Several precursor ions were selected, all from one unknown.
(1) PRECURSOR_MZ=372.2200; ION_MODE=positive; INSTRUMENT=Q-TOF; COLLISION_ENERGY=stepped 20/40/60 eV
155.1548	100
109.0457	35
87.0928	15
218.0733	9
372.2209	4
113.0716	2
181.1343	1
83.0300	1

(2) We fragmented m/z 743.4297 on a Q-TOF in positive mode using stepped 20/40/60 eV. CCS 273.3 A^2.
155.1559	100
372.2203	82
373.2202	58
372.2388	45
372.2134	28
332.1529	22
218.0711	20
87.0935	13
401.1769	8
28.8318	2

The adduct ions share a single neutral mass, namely 371.2127 from 372.2200 as [M+H]+, 371.2112 from 743.4297 as [2M+H]+.
formula: C20H26FN5O
fragments: from the [M+H]+ precursor, 218.0733 C11H9FN3O+, 155.1548 C9H19N2+, 109.0457 C7H6F+, 87.0928 C4H11N2+
smiles: O=C(Nc1ccnn1Cc1ccccc1F)N1CCN(C2CCCC2)CC1
name: 4-cyclopentyl-N-{1-[(2-fluorophenyl)methyl]-1H-pyrazol-5-yl}piperazine-1-carboxamide
